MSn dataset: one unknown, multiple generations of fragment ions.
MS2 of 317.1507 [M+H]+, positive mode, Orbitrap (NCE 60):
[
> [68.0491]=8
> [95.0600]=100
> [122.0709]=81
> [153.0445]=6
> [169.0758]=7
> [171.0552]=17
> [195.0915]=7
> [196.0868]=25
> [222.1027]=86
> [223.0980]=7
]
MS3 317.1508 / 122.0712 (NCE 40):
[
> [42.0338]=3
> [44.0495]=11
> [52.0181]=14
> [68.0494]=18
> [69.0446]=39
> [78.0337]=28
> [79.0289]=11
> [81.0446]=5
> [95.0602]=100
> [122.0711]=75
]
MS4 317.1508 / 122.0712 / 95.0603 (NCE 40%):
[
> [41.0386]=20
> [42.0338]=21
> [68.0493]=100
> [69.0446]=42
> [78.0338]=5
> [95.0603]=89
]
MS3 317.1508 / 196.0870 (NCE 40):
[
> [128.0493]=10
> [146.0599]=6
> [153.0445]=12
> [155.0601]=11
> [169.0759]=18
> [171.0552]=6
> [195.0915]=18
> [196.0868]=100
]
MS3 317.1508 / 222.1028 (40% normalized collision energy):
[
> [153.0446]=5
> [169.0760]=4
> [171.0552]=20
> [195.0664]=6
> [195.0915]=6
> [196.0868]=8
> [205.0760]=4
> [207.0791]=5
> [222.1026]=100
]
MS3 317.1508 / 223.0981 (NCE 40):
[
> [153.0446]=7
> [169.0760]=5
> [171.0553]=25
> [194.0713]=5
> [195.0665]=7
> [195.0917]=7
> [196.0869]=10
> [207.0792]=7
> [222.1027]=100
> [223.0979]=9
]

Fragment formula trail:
C18H17N6+, minus C12H9N3 gives C6H8N3+, minus CHN gives C5H7N2+
C18H17N6+, minus C6H7N3 gives C12H10N3+
C18H17N6+, minus C4H5N3 gives C14H12N3+
C18H17N6+, minus C5H6N2 gives C13H11N4+
- Identify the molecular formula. C18H16N6
- Connectivity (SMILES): N#Cc1cc2ccccc2nc1N1CCN(c2ccncn2)CC1
